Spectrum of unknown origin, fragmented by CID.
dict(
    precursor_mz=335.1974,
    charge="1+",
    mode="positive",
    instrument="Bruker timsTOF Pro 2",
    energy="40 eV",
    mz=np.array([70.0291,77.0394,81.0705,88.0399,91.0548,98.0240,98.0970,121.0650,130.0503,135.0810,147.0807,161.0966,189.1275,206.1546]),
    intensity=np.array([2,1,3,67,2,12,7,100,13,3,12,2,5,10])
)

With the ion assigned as [M+H]+, the free molecule has mass 335.1974 - 1.0073 = 334.1901.
29 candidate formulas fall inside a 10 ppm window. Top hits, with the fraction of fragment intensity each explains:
C18H26N2O4 +2.6 ppm, 98%
C12H27N6O3P +5.7 ppm, 93%
C11H23FN8O3 +7.2 ppm, 92%
Top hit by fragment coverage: C18H26N2O4 [+2.6 ppm, RDBE 7]
Product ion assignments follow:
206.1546 C13H20NO+, loss of C5H7NO3
189.1275 C13H17O+, loss of C5H10N2O3
147.0807 C10H11O+, loss of C8H16N2O3
130.0503 C5H8NO3+, loss of C13H19NO
121.0650 C8H9O+, loss of C10H18N2O3
98.0970 C6H12N+, loss of C12H15NO4
98.0240 C4H4NO2+, loss of C14H23NO2
88.0399 C3H6NO2+, loss of C15H21NO2
Fragment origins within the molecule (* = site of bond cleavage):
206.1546 *N1CCCCCC1c1ccc(OC)cc1
189.1275 *CCCCCC(*)c1ccc(OC)cc1
147.0807 *CCC(*)c1ccc(OC)cc1
130.0503 *C(=O)CCNC(=O)OC
Record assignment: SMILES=COC(=O)NCCC(=O)N1CCCCCC1c1ccc(OC)cc1; formula=C18H26N2O4
